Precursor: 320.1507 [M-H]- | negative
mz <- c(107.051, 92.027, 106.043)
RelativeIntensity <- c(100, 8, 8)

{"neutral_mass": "321.1576", "formula": "C17H23NO5", "precursor_ion": "C17H22NO5-", "fragments": "107.051 C7H7O-, 106.043 C7H6O-, 92.027 C6H4O-", "smiles": "Cc1cccc(OC(C)C(=O)N(CC(=O)O)C2CCOCC2)c1", "instrument": "Bruker timsTOF Pro 2", "collision_energy": "60 eV", "ccs": "179.9"}
